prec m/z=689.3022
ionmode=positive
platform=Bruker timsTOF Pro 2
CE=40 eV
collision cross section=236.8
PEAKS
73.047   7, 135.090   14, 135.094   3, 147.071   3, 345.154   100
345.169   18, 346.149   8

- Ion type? [2M+H]+
- Suggest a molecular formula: C15H19F3N4O2
- Translate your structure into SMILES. Cn1ncc2c1CCCC2NC(=O)C1CC(=O)N(CC(F)(F)F)C1
